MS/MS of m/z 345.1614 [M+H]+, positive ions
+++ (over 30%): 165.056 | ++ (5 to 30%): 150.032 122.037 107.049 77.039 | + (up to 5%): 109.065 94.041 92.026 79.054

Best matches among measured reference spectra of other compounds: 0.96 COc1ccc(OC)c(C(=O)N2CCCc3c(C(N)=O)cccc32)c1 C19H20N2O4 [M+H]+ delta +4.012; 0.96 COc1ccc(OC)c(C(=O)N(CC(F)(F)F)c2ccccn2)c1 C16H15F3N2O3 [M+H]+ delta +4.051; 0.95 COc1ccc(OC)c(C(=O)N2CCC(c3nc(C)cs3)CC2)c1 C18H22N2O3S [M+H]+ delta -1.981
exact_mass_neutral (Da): 344.1536
Give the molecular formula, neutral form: C19H21FN2O3
What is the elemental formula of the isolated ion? C19H22FN2O3+
Structurally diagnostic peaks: 77.039 = phenyl
From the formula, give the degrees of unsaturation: 10
Which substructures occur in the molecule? amide; methoxy; aniline nitrogen; benzene ring; pyrrolidine; aryl fluoride
2D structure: COc1ccc(OC)c(C(=O)Nc2c(F)cccc2N2CCCC2)c1
Which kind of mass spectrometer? Bruker timsTOF Pro 2
Energy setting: 40 eV
CCS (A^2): 177.9
